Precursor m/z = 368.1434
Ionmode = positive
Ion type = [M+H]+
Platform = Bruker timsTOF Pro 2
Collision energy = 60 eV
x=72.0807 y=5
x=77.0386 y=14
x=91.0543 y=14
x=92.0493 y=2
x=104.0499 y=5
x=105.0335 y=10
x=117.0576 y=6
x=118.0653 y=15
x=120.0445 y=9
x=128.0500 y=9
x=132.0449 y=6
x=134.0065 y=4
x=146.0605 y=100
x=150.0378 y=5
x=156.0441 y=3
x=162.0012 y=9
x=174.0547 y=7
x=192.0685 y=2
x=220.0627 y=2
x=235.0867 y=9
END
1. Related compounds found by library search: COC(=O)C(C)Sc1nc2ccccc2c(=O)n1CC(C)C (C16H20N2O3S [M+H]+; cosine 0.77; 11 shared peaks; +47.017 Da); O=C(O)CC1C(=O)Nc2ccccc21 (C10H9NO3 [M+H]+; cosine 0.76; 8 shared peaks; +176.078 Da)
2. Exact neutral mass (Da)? 367.1354
3. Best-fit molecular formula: C20H21N3O2S
4. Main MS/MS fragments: 235.0867 C15H11N2O+, 91.0543 C7H7+, 77.0386 C6H5+
5. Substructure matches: amide; thioether; benzene ring; pyrimidine
6. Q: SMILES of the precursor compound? Cc1ccc(-n2c(SC(C)C(=O)N(C)C)nc3ccccc3c2=O)cc1
7. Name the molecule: N,N-dimethyl-2-{[3-(4-methylphenyl)-4-oxo-3,4-dihydroquinazolin-2-yl]sulfanyl}propanamide
